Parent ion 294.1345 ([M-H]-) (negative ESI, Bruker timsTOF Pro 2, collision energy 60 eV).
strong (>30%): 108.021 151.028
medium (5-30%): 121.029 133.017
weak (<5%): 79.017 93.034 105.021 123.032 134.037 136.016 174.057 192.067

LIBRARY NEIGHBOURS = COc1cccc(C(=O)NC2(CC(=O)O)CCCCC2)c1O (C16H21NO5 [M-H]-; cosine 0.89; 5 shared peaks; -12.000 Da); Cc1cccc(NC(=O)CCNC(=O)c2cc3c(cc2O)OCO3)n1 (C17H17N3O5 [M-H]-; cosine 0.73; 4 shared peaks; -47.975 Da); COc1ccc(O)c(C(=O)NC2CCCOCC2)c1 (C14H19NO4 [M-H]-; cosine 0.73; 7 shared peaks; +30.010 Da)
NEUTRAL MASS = 295.1420
CANDIDATE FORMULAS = C15H21NO5 (-0.7 ppm), C9H22N5O4P (+2.8 ppm), C12H22FNO6 (-4.5 ppm); 19 CHNOPSFCl formulas within 10 ppm
FORMULA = C15H21NO5
PRECURSOR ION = C15H20NO5-
FRAGMENTS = 192.067 C10H10NO3-; 151.028 C7H5NO3-; 133.017 C7H3NO2-; 121.029 C7H5O2-; 108.021 C6H4O2-; 93.034 C6H5O-
NAME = propan-2-yl 3-[(2-hydroxy-5-methoxyphenyl)formamido]-2-methylpropanoate
SMILES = COc1ccc(O)c(C(=O)NCC(C)C(=O)OC(C)C)c1
